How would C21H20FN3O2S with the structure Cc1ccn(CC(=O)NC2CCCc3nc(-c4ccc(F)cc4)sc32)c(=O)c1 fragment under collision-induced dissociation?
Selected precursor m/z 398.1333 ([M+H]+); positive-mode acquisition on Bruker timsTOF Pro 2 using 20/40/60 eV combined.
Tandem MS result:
  mz 67.055 intens 2
  mz 77.039 intens 5 <C6H5+>
  mz 94.065 intens 2 <C6H8N+>
  mz 111.027 intens 18
  mz 122.040 intens 4
  mz 122.060 intens 3 <C7H8NO+>
  mz 139.001 intens 5
  mz 150.055 intens 10 <C8H8NO2+>
  mz 232.059 intens 100 <C13H11FNS+>
  mz 234.058 intens 7
